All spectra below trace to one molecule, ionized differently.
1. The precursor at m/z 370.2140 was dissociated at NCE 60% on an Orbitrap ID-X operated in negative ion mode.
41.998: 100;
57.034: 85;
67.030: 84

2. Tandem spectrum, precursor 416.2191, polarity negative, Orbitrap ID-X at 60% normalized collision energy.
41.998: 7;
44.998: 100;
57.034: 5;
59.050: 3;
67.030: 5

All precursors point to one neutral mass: 371.2213 from 370.2140 as [M-H]-, 371.2209 from 416.2191 as [M+HCOO]-.
FORMULA	C21H29N3O3
FRAGMENTS	from the [M+HCOO]- precursor, 67.030 C3H3N2-, 59.050 C3H7O-, 57.034 C3H5O-, 41.998 CNO-
SMILES	CC(C)OCc1ccccc1CC(=O)NC1CC(Cn2cccn2)CC1O
